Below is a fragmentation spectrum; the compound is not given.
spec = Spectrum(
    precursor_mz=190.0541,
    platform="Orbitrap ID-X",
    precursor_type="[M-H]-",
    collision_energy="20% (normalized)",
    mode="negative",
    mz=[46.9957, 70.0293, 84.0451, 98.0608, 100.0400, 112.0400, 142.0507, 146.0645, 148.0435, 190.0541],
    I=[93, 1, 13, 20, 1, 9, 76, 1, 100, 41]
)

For [M-H]- the neutral molecule weighs 190.0541 + 1.0073 = 191.0614.
There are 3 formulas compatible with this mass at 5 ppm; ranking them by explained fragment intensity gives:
C7H13NO3S -1.2 ppm, 100%
C5H7F2N5O -2.6 ppm, 36%
C8H6FN5 +3.4 ppm, 0%
m/z 46.9957 is explained by C7H13NO3S as CH3S-; no subformula of C5H7F2N5O matches it.
Fragment-based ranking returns C7H13NO3S; error = -1.2 ppm, RDBE = 2.
Top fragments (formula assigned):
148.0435 C5H10NO2S-, loss of ketene (C2H2O)
142.0507 C6H8NO3-, loss of methanethiol (CH4S)
112.0400 C5H6NO2-, loss of C2H6OS
98.0608 C5H8NO-, loss of C2H4O2S
84.0451 C4H6NO-, loss of C3H6O2S
46.9957 CH3S-, loss of C6H9NO3
The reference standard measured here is N-Acetyl-L-methionine, C7H13NO3S, CSCCC(NC(C)=O)C(=O)O.
